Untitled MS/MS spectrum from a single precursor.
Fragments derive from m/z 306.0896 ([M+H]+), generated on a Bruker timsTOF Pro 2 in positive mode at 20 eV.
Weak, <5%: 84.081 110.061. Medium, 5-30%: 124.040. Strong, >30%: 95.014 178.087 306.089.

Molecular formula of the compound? C16H16ClNO3
Can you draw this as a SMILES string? O=C(c1ccoc1)N1CCC(Oc2ccccc2Cl)CC1
